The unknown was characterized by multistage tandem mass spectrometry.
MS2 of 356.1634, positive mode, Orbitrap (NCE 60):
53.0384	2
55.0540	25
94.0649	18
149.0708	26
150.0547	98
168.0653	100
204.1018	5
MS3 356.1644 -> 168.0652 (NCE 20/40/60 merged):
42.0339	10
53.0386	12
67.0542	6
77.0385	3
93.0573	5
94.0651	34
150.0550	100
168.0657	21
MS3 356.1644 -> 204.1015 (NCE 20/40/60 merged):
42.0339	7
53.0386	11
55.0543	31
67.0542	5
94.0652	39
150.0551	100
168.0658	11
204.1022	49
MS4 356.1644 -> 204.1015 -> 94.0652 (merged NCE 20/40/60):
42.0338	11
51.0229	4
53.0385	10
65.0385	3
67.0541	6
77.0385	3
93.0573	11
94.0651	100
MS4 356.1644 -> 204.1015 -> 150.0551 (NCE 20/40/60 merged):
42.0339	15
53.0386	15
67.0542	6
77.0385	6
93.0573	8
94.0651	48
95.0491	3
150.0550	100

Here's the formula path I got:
C16H26N3O4S+ -(C4H12N2O2S)-> C12H14NO2+ -(C6H6O2)-> C6H8N+
C16H26N3O4S+ -(C4H12N2O2S)-> C12H14NO2+ -(C4H6)-> C8H8NO2+
1. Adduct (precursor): [M+H]+
2. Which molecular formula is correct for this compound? C16H25N3O4S
3. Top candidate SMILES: Cc1cc(C)n(CC2CC2)c(=O)c1C(=O)NCCS(=O)(=O)N(C)C
4. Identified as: 1-(cyclopropylmethyl)-N-[2-(dimethylsulfamoyl)ethyl]-4,6-dimethyl-2-oxo-1,2-dihydropyridine-3-carboxamide
